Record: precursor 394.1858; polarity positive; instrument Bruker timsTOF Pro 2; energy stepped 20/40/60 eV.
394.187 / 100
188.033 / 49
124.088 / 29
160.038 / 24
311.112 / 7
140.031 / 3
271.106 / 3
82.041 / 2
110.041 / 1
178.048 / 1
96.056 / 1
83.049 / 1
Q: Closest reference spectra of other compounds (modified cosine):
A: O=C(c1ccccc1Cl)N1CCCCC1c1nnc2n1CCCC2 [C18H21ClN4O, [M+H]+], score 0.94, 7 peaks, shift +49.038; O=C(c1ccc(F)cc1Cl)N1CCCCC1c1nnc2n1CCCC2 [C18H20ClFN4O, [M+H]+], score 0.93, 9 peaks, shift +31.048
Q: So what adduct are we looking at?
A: [M+H]+
Q: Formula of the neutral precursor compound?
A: C19H22F3N5O
Q: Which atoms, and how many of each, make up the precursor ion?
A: C19H23F3N5O+
Q: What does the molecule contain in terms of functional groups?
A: amide, pyridine, piperidine, trifluoromethyl
Q: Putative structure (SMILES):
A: Cc1nc(C(F)(F)F)ccc1C(=O)N1CCCCC1c1nnc2n1CCCC2
